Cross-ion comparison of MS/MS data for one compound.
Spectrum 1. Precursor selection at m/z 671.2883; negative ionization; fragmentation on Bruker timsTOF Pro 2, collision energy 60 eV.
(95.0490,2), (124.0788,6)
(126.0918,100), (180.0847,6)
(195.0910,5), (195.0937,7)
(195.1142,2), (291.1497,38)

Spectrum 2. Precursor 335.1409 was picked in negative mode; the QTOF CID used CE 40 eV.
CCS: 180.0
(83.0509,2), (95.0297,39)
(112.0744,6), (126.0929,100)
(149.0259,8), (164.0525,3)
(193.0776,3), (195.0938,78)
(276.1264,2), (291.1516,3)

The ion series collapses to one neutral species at 336.1478 from 671.2883 as [2M-H]-; 336.1482 from 335.1409 as [M-H]-.
Formula	C17H21FN2O4
Fragments	from the [M-H]- precursor, 291.1516 C16H20FN2O2-, 195.0938 C10H12FN2O-, 164.0525 C9H7FNO-, 126.0929 C7H12NO-, 95.0297 C6H4F-
Smiles	CC(NC(=O)CN1CCCCCC1=O)(C(=O)O)c1ccc(F)cc1
